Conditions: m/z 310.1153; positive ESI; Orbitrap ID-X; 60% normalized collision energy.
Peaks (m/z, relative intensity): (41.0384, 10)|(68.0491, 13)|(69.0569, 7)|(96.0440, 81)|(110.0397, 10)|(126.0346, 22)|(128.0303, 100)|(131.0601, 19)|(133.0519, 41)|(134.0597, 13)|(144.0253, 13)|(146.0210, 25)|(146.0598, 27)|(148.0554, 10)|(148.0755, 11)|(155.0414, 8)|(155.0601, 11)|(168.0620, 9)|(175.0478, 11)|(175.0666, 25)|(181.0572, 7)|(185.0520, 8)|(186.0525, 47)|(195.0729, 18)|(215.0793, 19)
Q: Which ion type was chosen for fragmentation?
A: [M+H]+
Q: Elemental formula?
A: C15H14F3N3O
Q: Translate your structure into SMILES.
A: FC(F)(F)c1cccnc1N1CC(COc2cccnc2)C1
